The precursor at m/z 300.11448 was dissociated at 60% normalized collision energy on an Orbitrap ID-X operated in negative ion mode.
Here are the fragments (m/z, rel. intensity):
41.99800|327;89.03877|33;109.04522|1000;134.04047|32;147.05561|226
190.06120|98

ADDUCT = [M-H]-
FORMULA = C16H16FN3O2
GROUPS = amide; benzene ring; aryl fluoride
SMILES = O=C(Cc1cccc(F)c1)NC1CCc2n[nH]c(=O)cc2C1
NAME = 2-(3-fluorophenyl)-N-(3-oxo-2,3,5,6,7,8-hexahydrocinnolin-6-yl)acetamide
